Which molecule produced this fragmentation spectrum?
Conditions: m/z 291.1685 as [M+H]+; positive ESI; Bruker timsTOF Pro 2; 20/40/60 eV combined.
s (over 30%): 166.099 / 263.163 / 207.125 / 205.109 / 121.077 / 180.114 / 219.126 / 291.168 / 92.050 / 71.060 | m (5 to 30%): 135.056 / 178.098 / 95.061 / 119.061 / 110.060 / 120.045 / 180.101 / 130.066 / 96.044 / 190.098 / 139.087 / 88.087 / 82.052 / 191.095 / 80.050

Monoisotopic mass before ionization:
290.1604
Fragment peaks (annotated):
207.125 C10H15N4O+; 205.109 C10H13N4O+; 166.099 C8H12N3O+
Single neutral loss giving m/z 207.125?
C2H4N4
Which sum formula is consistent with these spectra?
C12H18N8O
Count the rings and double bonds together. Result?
8
List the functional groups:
phenol, aniline nitrogen, pyrrolidine, pyrimidine
Which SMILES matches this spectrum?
CN(C)c1nc(O)cc(C2CCN(c3nnnn3C)C2)n1
Give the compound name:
2-(dimethylamino)-6-[1-(1-methyl-1H-1,2,3,4-tetrazol-5-yl)pyrrolidin-3-yl]pyrimidin-4-ol
